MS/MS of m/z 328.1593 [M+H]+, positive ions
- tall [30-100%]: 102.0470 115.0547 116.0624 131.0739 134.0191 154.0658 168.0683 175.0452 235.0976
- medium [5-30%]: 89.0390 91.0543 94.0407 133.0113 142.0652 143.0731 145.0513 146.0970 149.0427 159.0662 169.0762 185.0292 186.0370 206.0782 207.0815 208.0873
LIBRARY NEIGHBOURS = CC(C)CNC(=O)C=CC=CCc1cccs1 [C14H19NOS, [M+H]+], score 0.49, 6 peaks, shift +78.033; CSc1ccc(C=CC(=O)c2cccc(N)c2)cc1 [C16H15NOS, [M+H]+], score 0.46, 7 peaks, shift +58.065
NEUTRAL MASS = 327.1518
CANDIDATE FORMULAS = C17H21N5S (+0.8 ppm), C16H26ClN3S (-4.8 ppm), C13H21N5O5 (-6.9 ppm), C12H27FN3O2PS (-7.8 ppm), C9H19F6N5O (+8.1 ppm); 34 CHNOPSFCl formulas within 10 ppm
FORMULA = C17H21N5S
DIAGNOSTIC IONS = 91.0543 = benzyl/tropylium
SMILES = CSc1ccc(C(CNc2ccnc3ccnn23)N(C)C)cc1
INSTRUMENT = Bruker timsTOF Pro 2
COLLISION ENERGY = 60 eV
CCS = 179.7
